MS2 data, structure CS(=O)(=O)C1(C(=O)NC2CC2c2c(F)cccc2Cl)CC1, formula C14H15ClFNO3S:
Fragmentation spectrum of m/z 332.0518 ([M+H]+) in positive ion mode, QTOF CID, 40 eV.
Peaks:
62.9907	2
68.0263	3
69.0339	3
78.9856	14
85.0291	13
133.0453	14
134.0531	33
143.0065	11
147.0116	100
169.0225	7
